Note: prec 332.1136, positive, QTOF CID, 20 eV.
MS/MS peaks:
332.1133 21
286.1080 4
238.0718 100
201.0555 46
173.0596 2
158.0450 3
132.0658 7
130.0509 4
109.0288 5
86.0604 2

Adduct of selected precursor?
[M+H]+
What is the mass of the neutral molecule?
331.1056
Report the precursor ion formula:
C17H18NO6+
Q: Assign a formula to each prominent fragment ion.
286.1080 C16H16NO4+; 238.0718 C11H12NO5+; 201.0555 C12H9O3+; 132.0658 C5H10NO3+; 130.0509 C5H8NO3+; 109.0288 C6H5O2+
Interpret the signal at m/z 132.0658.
C5H10NO3+
Neutral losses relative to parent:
CH2O2 (formic acid (or H2O + CO)) to 286.1080
Which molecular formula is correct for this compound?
C17H17NO6
Degree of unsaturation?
10
What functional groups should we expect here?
carboxylic acid, amide, benzene ring, morpholine, furan
Connectivity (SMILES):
c1cccc(OCc2ccoc2C(=O)N2CCOC(C(=O)O)C2)c1
